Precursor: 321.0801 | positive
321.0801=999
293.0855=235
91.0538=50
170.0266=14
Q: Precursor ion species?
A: [M+H]+
Q: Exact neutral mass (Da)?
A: 320.0732
Q: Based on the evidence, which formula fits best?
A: C17H12N4OS
Q: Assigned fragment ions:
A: 293.0855 C16H13N4S+; 91.0538 C7H7+
Q: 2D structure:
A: O=c1c(-c2ccccc2)nnc2sc(Cc3ccccc3)nn12
Q: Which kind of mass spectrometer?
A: Orbitrap ID-X
Q: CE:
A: NCE 20%
